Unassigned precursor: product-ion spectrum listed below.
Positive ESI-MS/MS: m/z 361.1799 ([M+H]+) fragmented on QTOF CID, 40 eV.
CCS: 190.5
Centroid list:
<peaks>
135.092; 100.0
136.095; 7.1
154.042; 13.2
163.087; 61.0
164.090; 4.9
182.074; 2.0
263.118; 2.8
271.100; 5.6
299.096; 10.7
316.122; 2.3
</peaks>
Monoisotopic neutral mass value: 360.1717
Q: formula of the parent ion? C19H26ClN4O+
Exercise: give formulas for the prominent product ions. 299.096 C17H16ClN2O+, 163.087 C9H11N2O+, 154.042 C8H9ClN+, 135.092 C8H11N2+
Peak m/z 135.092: C8H11N2+
Which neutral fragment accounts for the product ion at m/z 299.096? C2H10N2
Which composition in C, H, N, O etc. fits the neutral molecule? C19H25ClN4O
Unsaturation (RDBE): 9
Contained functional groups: amide, tertiary amine, benzene ring, pyrazole, aryl chloride
Identify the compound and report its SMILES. CN(C)C(CNC(=O)Cc1n[nH]c2c1CCCC2)c1ccccc1Cl
